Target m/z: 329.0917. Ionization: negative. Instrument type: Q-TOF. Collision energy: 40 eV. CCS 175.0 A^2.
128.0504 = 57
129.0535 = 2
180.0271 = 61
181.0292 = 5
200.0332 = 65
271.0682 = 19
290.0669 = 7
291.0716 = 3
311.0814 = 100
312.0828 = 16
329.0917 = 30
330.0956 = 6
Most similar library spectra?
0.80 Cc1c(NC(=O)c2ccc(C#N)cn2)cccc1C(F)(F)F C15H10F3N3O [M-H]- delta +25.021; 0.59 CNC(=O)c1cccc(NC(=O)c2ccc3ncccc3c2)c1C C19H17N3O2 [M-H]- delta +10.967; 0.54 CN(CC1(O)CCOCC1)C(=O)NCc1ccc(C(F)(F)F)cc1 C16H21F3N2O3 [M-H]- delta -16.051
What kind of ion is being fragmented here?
[M-H]-
Q: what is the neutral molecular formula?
C18H13F3N2O
Assign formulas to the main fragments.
311.0814 C18H10F3N2-, 271.0682 C18H8FN2-, 200.0332 C9H5F3NO-, 180.0271 C9H4F2NO-, 128.0504 C9H6N-
Which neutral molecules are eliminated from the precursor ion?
H2O (water) to 311.0814
Resolved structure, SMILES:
Cc1ccc(C(F)(F)F)cc1NC(=O)c1ccc2ncccc2c1
